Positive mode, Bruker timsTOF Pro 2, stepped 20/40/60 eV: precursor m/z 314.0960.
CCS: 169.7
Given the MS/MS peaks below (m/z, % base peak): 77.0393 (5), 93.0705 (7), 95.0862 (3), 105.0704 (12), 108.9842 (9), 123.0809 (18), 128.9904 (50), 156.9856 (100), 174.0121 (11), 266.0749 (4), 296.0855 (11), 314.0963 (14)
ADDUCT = [M+H]+
FORMULA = C15H17ClFNO3
RDBE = 7
GROUPS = amide, alcohol, benzene ring, aryl fluoride, aryl chloride
SMILES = O=C(NC1CC(O)C12CCOCC2)c1ccc(Cl)c(F)c1
